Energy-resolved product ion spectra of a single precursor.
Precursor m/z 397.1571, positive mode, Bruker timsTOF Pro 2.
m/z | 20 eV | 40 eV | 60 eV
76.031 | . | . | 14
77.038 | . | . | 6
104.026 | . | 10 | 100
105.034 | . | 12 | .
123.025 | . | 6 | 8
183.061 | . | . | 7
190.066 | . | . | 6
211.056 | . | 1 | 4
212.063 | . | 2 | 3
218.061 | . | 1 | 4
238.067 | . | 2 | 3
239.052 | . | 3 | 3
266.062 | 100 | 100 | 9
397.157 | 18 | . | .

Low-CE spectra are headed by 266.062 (C16H9FNO2+); high-CE spectra are headed by 104.026 (C7H4O+).
- What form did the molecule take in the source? [M+H]+
- Annotated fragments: 266.062 C16H9FNO2+; 105.034 C7H5O+; 104.026 C7H4O+; 76.031 C6H4+
- Which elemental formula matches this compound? C22H21FN2O4
- SMILES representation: CCN(CC)C(=O)COC(=O)c1ccccc1-c1ncc(-c2ccccc2F)o1
